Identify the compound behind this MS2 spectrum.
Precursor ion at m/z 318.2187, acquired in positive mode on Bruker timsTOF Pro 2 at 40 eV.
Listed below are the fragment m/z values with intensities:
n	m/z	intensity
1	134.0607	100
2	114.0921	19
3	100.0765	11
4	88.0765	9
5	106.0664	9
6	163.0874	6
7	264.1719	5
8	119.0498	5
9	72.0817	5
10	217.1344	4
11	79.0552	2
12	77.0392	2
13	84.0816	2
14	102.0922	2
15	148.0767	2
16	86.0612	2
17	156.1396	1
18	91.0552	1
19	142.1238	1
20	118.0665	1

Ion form [M+H]+; neutral M computed as 318.2187 - 1.0073 = 317.2114.
Candidate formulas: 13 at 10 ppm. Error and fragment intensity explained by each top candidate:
C15H28FN3O3 -0.1 ppm, 30%
C16H32NO3P -1.8 ppm, 25%
C18H27N3O2 +3.5 ppm, 91%
C13H28ClN7 +6.2 ppm, 67%
C11H24FN9O +8.3 ppm, 34%
The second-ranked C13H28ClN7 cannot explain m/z 114.0921, whereas C18H27N3O2 assigns it as C6H12NO+.
The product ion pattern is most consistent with C18H27N3O2 (mass error +3.5 ppm, RDBE 7).
Key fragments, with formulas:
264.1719 C14H22N3O2+, loss of C4H6
163.0874 C9H11N2O+, loss of C9H17NO
134.0607 C8H8NO+, loss of C10H20N2O
114.0921 C6H12NO+, loss of C12H16N2O
106.0664 C7H8N+, loss of C11H20N2O2
100.0765 C5H10NO+, loss of C13H18N2O; methylene-morpholinium
88.0765 C4H10NO+, loss of C14H18N2O
Structure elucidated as CN1CCOC(CN(Cc2cccc(C(N)=O)c2)CC2CC2)C1; its formula is C18H27N3O2.
